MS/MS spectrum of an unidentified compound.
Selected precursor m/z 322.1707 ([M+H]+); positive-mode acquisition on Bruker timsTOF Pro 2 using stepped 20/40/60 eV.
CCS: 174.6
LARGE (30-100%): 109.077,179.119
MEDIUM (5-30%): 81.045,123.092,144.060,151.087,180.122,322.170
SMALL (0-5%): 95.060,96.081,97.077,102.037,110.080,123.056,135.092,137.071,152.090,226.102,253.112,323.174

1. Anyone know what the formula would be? C15H23N5OS
2. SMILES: CCn1cc(C2OCCCC2Nc2nc(C(C)C)ns2)cn1
